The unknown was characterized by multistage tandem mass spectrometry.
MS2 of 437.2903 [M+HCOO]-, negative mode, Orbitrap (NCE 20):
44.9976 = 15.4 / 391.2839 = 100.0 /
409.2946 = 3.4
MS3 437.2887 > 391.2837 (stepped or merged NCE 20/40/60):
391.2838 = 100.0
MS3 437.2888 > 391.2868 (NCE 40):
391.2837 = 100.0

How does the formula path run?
C25H41O6- -(CH2O2)-> C24H39O4-
C25H41O6- -(CH2O2)-> C24H39O4-
{"formula": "C24H40O4", "class": "Bile acids, alcohols and derivatives", "smiles": "CC(CCC(=O)O)C1CCC2C3C(O)CC4CC(O)CCC4(C)C3CCC12C"}
